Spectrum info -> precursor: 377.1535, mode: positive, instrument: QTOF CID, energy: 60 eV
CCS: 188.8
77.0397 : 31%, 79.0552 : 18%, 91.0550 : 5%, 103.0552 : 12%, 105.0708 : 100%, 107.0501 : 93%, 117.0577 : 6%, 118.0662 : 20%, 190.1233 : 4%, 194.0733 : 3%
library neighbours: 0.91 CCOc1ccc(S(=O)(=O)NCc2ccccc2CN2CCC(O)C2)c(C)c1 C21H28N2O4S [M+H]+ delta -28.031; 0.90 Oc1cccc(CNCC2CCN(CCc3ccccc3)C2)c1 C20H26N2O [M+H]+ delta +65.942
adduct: [M+H]+
candidate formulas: C10H26FN6O4PS (+1.2 ppm), C19H24N2O4S (+1.4 ppm), C20H20N6S (-2.1 ppm), C19H25ClN4S (-7.0 ppm); 108 CHNOPSFCl formulas within 10 ppm
formula: C19H24N2O4S
precursor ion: C19H25N2O4S+
fragments: 118.0662 C8H8N+; 107.0501 C7H7O+; 105.0708 C8H9+; 79.0552 C6H7+; 77.0397 C6H5+
rdbe: 9
smiles: O=S(=O)(Cc1ccccc1CNCc1cccc(O)c1)N1CCOCC1
name: 3-{[({2-[(morpholine-4-sulfonyl)methyl]phenyl}methyl)amino]methyl}phenol
